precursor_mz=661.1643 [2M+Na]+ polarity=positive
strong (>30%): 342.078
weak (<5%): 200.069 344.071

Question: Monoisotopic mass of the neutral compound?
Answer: 319.0878
Question: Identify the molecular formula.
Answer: C16H17NO4S
Question: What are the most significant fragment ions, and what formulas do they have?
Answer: 342.078 C16H17NNaO4S+
Question: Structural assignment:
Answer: c1cccc(C(=O)NCCS(=O)(=O)c2ccccc2)c1OC
Question: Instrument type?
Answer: Bruker timsTOF Pro 2
Question: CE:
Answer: 40 eV
Question: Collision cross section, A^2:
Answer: 252.3
